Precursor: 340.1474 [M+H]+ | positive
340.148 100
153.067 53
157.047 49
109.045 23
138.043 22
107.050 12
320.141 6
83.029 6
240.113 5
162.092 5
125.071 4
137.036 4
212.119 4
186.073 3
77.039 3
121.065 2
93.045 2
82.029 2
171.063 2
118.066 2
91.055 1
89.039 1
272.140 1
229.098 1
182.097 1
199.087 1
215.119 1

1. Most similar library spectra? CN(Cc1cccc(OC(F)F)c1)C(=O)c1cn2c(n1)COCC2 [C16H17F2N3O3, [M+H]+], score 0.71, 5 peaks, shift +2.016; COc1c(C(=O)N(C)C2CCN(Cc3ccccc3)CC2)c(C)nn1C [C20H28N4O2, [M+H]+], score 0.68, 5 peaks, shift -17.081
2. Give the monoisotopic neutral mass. 339.1394
3. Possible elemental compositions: C16H19F2N3O3 (+2.0 ppm), C11H23ClFN7S (-2.1 ppm), C16H22ClF4N (+7.2 ppm); 50 CHNOPSFCl formulas within 10 ppm
4. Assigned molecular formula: C16H19F2N3O3
5. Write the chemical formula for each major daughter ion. 157.047 C8H7F2O+, 109.045 C7H6F+, 107.050 C7H7O+
6. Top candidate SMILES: C(=O)(c1c(C)nn(C)c1OC)N(C)Cc1cccc(OC(F)F)c1
7. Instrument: Bruker timsTOF Pro 2
8. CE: 20/40/60 eV combined
9. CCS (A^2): 168.9
